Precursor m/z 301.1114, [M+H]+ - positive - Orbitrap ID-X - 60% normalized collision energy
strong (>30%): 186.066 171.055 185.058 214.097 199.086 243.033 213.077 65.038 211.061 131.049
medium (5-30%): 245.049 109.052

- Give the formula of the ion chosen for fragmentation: C15H17N4OS+
- Fragment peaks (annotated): 245.049 C11H9N4OS+, 243.033 C11H7N4OS+, 213.077 C11H9N4O+, 211.061 C11H7N4O+, 65.038 C5H5+
- Label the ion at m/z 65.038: C5H5+
- The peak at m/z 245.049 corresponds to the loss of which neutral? C4H8
- State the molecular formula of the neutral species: C15H16N4OS
- Groups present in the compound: thioether; benzene ring
- Structure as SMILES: CCOc1ccc(-c2ccc3nnc(SCC)n3n2)cc1
